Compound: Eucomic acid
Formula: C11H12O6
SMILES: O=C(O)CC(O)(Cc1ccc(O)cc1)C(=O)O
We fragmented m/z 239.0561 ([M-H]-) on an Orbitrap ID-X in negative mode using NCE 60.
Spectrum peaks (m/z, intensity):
87.0080 43 C3H3O3-
107.0496 100 C7H7O-
133.0650 29 C9H9O-
135.0447 27 C8H7O2-
149.0600 48 C9H9O2-
177.0546 25 C10H9O3-
